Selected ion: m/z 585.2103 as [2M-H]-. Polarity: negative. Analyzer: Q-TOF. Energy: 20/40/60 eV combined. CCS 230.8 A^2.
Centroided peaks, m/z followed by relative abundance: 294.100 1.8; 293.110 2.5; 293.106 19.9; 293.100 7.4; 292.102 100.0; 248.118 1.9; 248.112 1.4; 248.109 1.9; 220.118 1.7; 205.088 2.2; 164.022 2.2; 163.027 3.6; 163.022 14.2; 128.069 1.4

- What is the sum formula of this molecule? C15H19NO3S
- Determine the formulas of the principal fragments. 292.102 C15H18NO3S-, 163.022 C9H7OS-
- Putative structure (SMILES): Cc1ccsc1C1CC1C(=O)N1CCCCC1C(=O)O
- Name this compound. 1-[2-(3-methylthiophen-2-yl)cyclopropanecarbonyl]piperidine-2-carboxylic acid
